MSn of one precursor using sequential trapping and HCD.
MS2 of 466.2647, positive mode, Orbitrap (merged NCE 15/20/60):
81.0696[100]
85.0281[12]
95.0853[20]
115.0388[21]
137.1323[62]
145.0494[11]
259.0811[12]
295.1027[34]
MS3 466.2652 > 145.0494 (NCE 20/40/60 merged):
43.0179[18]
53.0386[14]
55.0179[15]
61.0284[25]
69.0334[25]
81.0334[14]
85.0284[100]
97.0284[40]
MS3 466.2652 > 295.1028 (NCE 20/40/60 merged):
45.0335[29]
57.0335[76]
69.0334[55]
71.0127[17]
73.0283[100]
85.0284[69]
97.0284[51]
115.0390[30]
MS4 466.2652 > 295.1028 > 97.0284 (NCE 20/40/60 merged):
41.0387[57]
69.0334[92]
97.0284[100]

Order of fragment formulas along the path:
C21H40NO10+ -(C15H31NO6)-> C6H9O4+
C21H40NO10+ -(C10H21NO)-> C11H19O9+ -(C6H14O7)-> C5H5O2+
1. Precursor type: [M+NH4]+
2. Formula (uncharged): C21H36O10
3. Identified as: (R)-Linalyl beta-vicianoside
4. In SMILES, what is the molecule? C=CC(C)(CCC=C(C)C)OC1OC(COC2OCC(O)C(O)C2O)C(O)C(O)C1O
